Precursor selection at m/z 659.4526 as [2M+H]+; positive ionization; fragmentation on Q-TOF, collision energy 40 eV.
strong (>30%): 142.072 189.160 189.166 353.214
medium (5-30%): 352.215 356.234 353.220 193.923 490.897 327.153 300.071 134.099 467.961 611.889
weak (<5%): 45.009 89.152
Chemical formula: C18H27N5O
From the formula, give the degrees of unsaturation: 8
Enter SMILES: CC(C)Cc1ccc(C(NC(=O)Nc2ncn(C)n2)C(C)C)cc1
